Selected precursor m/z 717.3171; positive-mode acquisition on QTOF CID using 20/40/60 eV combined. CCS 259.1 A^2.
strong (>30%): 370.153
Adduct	[2M+Na]+
Formula	C21H21N3O2
Fragments	370.153 C21H21N3NaO2+
